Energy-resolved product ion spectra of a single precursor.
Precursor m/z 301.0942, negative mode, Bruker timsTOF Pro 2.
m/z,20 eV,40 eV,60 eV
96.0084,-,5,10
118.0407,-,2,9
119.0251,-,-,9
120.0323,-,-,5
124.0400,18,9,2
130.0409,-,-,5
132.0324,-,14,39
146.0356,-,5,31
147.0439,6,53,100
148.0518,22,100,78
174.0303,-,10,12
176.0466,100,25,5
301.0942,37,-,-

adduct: [M-H]-
formula: C14H14N4O4
smiles: NC(=O)C1CCC1C(=O)Nc1nc2cc3c(cc2[nH]1)OCO3
name: N1-{4,6-dioxa-10,12-diazatricyclo[7.3.0.0,3,7]dodeca-1,3(7),8,10-tetraen-11-yl}cyclobutane-1,2-dicarboxamide
